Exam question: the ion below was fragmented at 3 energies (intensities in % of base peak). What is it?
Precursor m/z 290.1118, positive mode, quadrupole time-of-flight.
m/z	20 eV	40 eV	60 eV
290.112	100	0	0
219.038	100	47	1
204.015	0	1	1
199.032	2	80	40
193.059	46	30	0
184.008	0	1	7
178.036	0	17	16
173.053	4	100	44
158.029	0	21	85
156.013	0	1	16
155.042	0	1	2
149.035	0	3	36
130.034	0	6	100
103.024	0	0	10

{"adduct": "[M+H]+", "fragments": "219.038 C8H6F3N2O2+, 199.032 C8H5F2N2O2+, 193.059 C7H8F3N2O+, 178.036 C6H5F3N2O+, 158.029 C6H4F2N2O+, 156.013 C6H2F2N2O+, 149.035 C7H5N2O2+", "formula": "C12H14F3N3O2", "smiles": "COc1cc(C(F)(F)F)ncc1NC(=O)NCC1CC1"}
